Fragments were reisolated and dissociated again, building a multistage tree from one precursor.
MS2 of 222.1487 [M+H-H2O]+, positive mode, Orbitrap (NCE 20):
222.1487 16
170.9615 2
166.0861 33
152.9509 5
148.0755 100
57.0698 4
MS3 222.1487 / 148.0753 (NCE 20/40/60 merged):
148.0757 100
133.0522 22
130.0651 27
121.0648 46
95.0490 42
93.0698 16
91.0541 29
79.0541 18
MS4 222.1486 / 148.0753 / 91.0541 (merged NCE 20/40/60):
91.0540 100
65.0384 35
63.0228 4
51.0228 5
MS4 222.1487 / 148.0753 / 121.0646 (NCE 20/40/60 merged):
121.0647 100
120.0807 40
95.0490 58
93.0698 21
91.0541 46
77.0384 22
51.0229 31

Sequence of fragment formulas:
C13H20NO2+, minus C4H10O gives C9H10NO+, minus C2H3NO gives C7H7+
C13H20NO2+, minus C4H10O gives C9H10NO+, minus CHN gives C8H9O+
Formula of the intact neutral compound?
C13H21NO3
Assign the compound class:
Benzenoids > Benzene and substituted derivatives > Benzyl alcohols
Propose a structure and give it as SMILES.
CC(C)(C)NCC(O)c1ccc(O)c(CO)c1
So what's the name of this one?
Salbutamol
